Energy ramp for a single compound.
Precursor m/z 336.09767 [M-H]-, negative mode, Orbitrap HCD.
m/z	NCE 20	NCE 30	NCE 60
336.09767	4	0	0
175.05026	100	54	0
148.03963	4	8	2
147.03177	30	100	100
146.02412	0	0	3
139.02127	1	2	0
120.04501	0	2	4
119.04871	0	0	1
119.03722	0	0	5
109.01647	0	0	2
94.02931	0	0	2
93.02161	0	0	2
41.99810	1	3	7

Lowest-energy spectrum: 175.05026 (C9H7N2O2-) on top. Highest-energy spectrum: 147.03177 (C8H5NO2-) on top.
Question: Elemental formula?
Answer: C18H15N3O4
Question: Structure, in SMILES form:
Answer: CC(=O)c1cccc(NC(=O)Cn2nc(-c3ccco3)ccc2=O)c1
